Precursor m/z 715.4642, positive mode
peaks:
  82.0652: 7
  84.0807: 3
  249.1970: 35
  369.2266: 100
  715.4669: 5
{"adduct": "[2M+Na]+", "formula": "C19H30N4O2", "diagnostic_ions": "84.0807 = tetrahydropyridinium (piperidine type)", "smiles": "CCc1nc(C2CCCN2CC(=O)N2CCCC3CCCCC32)no1", "instrument": "Bruker timsTOF Pro 2", "collision_energy": "20/40/60 eV combined", "ccs": "264.3"}
